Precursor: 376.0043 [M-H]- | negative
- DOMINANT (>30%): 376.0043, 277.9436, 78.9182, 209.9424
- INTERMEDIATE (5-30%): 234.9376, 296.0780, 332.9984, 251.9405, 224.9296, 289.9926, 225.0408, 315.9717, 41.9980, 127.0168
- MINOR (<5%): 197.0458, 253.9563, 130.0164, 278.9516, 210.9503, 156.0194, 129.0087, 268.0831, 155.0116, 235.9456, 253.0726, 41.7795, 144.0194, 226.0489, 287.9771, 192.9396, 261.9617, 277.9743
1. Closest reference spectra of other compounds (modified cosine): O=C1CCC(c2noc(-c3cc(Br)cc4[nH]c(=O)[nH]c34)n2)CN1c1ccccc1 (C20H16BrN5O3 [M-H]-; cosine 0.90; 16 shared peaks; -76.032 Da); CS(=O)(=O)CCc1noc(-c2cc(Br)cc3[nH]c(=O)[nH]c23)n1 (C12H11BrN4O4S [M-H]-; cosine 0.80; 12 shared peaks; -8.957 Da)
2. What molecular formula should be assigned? C14H12BrN5O3
3. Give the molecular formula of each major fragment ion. 332.9984 C13H10BrN4O2-; 315.9717 C13H7BrN3O2-; 296.0780 C14H10N5O3-; 225.0408 C11H5N4O2-; 78.9182 Br-
4. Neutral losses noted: CHNO (isocyanic acid) to 332.9984; BrH (hydrogen bromide) to 296.0780
5. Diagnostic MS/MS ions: 78.9182 = bromide, 41.9980 = cyanate
6. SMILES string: O=C1CCC(c2noc(-c3cc(Br)cc4[nH]c(=O)[nH]c34)n2)CN1
7. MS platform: Orbitrap ID-X
8. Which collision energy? merged NCE 20/30/60
